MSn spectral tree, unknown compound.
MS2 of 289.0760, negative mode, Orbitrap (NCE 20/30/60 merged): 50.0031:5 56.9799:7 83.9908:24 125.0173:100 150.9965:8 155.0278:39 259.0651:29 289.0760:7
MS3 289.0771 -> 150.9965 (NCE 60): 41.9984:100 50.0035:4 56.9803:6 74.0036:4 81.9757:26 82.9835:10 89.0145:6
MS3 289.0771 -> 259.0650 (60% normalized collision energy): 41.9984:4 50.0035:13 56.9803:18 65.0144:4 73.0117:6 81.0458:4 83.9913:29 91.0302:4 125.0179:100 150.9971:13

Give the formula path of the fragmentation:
C13H13N4O2S- -(C7H10N2O)-> C6H3N2OS-
C13H13N4O2S- -(CH2O)-> C12H11N4OS-
Question: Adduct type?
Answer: [M-H]-
Question: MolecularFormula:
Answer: C13H14N4O2S
Question: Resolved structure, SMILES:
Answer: O=C(NCc1cccnc1)Nc1nc2c(s1)COCC2
